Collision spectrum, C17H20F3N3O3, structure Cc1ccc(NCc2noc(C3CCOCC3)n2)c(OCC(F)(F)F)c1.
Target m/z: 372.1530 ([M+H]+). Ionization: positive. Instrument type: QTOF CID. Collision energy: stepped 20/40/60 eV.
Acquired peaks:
high (above 30% of base peak): [134.061; 218.080]
mid (5-30%): [160.088; 243.075; 260.101; 273.148]
low (below 5%): [144.068; 162.067; 176.082; 231.075; 261.098; 272.140; 274.132; 289.143; 357.130; 372.154]
Collision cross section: 189.9
